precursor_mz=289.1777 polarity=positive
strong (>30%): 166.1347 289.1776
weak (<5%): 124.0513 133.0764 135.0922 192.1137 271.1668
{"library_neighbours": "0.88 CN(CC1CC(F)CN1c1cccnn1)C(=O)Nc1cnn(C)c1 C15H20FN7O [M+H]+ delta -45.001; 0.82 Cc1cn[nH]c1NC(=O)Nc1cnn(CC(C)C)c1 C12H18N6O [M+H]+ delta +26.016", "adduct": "[M+H]+", "neutral_mass": "288.1699", "candidate_formulas": "C14H20N6O (+2.0 ppm), C13H25ClN4O (-4.4 ppm), C18H24O3 (-7.4 ppm); 15 CHNOPSFCl formulas within 10 ppm", "formula": "C14H20N6O", "fragments": "192.1137 C10H14N3O+, 166.1347 C9H16N3+, 135.0922 C8H11N2+", "smiles": "CN(CC1CCn2ccnc2C1)C(=O)Nc1ccn(C)n1", "instrument": "Bruker timsTOF Pro 2", "collision_energy": "20 eV", "ccs": "161.7"}
